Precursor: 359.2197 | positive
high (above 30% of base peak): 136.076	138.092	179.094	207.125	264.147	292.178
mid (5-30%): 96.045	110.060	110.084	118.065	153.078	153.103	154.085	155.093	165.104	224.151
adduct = [M+H]+
formula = C18H26N6O2
name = 2-amino-6-{[methyl({1-[4-(1H-pyrrol-1-yl)butanoyl]pyrrolidin-3-yl})amino]methyl}-3,4-dihydropyrimidin-4-one
smiles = CN(Cc1cc(=O)[nH]c(N)n1)C1CCN(C(=O)CCCn2cccc2)C1
instrument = Bruker timsTOF Pro 2
collision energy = 40 eV
ccs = 179.6
